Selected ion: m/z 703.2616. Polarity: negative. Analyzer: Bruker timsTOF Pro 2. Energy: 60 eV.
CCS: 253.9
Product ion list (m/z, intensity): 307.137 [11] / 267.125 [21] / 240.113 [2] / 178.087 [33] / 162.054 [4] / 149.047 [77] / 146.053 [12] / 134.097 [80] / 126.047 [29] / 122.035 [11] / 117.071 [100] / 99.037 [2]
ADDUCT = [2M-H]-
NEUTRAL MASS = 352.1347
PRECURSOR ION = C32H35F4N8O6-
FRAGMENTS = 149.047 C6H5N4O-; 134.097 C9H12N-; 117.071 C9H9-
FORMULA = C16H18F2N4O3
RDBE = 9
GROUPS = carboxylic acid; urea; benzene ring; pyrazole
SMILES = OC(=O)C(C)(CNC(=O)Nc1cnn(C)c1C(F)F)c1ccccc1
